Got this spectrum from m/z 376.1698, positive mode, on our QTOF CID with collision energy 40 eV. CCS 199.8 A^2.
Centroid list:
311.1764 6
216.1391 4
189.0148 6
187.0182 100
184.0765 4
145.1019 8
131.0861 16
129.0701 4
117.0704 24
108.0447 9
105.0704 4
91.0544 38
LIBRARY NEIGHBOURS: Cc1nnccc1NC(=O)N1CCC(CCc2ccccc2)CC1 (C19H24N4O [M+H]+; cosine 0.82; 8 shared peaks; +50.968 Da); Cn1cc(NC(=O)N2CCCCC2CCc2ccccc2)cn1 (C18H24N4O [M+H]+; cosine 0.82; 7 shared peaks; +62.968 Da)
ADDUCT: [M+H]+
CANDIDATE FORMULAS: C19H23ClFN5 (-0.2 ppm), C19H25N3O3S (+2.3 ppm), C20H18FN7 (+4.7 ppm); 82 CHNOPSFCl formulas within 10 ppm
FORMULA: C19H25N3O3S
FRAGMENTS: 184.0765 C12H10NO+; 145.1019 C11H13+; 131.0861 C10H11+; 129.0701 C10H9+; 117.0704 C9H9+; 108.0447 C6H6NO+; 105.0704 C8H9+; 91.0544 C7H7+
DIAGNOSTIC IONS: 91.0544 = benzyl/tropylium
SMILES: Cn1cc(S(N)(=O)=O)cc1C(=O)N1CCC(CCc2ccccc2)CC1
